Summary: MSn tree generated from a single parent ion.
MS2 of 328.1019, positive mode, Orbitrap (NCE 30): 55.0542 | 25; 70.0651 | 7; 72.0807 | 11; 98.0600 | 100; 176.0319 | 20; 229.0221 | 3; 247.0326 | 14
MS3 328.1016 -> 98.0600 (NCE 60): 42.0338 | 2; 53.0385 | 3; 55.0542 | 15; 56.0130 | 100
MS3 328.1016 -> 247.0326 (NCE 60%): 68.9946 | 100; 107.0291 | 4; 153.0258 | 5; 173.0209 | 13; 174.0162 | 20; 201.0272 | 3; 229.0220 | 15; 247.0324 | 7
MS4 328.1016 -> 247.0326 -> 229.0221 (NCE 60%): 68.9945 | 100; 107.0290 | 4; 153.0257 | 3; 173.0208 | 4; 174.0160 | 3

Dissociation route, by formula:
C13H13F3N5O2+ -(C8H5F3N4O)-> C5H8NO+
By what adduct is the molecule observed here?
[M+H]+
Empirical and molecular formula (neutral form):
C13H12F3N5O2
SMILES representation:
O=C(c1nnn(-c2ccc(OC(F)(F)F)cc2)n1)N1CCCC1
